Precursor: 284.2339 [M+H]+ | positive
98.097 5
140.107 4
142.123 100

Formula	C15H29N3O2
Fragments	142.123 C8H16NO+, 140.107 C8H14NO+, 98.097 C6H12N+
Smiles	CN(CC(=O)NCC1CC1)CC1CCN(CCO)CC1
Instrument	Bruker timsTOF Pro 2
Collision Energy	40 eV
Ccs	168.6
